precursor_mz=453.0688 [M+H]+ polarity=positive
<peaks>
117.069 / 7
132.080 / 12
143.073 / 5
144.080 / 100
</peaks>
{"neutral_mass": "452.0631", "formula": "C20H21ClN2O4S2", "smiles": "O=S1(=O)CC(NCCc2c[nH]c3ccccc23)C(S(=O)(=O)c2ccc(Cl)cc2)C1", "instrument": "Orbitrap ID-X", "collision_energy": "60% (normalized)"}
